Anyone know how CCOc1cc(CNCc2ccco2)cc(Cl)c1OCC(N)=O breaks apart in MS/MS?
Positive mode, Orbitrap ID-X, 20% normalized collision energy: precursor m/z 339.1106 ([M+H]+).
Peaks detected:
    242.0581|1000 [C11H13ClNO3+]
    185.0366|350 [C9H10ClO2+]
    184.0526|262 [C9H11ClNO+]
    81.0334|155 [C5H5O+]
    197.0002|70 [C9H6ClO3+]
